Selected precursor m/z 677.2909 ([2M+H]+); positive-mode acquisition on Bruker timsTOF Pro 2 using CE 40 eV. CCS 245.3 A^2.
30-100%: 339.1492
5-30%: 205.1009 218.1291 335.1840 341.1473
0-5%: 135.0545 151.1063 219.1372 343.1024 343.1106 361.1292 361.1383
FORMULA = C15H22N4O3S
SMILES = O=C(c1n[nH]c2c1CCC2)N1CCCC(N2CCCS2(=O)=O)C1
